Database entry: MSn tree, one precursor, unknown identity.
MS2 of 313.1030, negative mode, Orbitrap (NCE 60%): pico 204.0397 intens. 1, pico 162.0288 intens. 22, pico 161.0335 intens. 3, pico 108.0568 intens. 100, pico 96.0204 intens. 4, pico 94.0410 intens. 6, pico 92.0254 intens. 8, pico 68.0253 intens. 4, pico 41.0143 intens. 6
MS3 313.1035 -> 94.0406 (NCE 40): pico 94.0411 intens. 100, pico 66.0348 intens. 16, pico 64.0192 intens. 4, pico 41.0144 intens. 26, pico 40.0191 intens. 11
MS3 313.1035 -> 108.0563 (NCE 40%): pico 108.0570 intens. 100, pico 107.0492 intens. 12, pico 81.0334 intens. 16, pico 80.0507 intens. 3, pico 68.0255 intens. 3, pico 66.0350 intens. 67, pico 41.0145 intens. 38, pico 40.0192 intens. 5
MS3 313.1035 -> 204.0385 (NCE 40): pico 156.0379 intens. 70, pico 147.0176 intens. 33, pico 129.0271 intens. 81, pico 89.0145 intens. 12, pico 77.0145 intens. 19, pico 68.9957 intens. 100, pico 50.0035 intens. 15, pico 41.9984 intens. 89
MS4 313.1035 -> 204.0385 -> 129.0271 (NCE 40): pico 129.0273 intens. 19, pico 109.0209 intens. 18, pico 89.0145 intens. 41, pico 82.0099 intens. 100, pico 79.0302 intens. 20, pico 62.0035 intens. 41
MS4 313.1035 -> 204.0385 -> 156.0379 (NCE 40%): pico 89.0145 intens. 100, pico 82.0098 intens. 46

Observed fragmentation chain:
C12H12F3N6O- -(C8H8F3N3O)-> C4H4N3-
C12H12F3N6O- -(C7H6F3N3O)-> C5H6N3-
C12H12F3N6O- -(C5H7N3)-> C7H5F3N3O- -(C2H2FNO)-> C5H3F2N2-
C12H12F3N6O- -(C5H7N3)-> C7H5F3N3O- -(CHFO)-> C6H4F2N3-
1. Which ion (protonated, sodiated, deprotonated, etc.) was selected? [M-H]-
2. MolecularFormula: C12H13F3N6O
3. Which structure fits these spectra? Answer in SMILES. FC(F)(F)c1ccnc(NCC2CCC(c3ncn[nH]3)O2)n1
